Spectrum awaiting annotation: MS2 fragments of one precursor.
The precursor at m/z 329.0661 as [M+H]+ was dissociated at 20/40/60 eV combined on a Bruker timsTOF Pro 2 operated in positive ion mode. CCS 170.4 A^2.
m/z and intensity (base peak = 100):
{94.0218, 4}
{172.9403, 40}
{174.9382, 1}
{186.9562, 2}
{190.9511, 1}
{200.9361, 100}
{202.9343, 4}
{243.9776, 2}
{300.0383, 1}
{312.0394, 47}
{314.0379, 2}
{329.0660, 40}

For [M+H]+ the neutral molecule weighs 329.0661 - 1.0073 = 328.0588.
Allowing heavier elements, C14H18BrFN2O fits at +0.5 ppm (RDBE 6).
Given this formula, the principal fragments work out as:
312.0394 C14H16BrFNO+, loss of ammonia (H3N)
200.9361 C7H3BrFO+, loss of C7H16N2
172.9403 C6H3BrF+, loss of C8H16N2O
94.0218 C6H3F+, loss of C8H16BrN2O
Substructure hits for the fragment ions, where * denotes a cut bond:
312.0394 *C(C)C1CCCN(C(=O)c2cc(F)cc(Br)c2)C1
200.9361 *C(=O)c1cc(F)cc(Br)c1
172.9403 *c1cc(F)cc(Br)c1
94.0218 *c1cc(*)cc(F)c1
Answer: 1-[1-(3-bromo-5-fluorobenzoyl)piperidin-3-yl]ethan-1-amine; C14H18BrFN2O; CC(N)C1CCCN(C(=O)c2cc(F)cc(Br)c2)C1
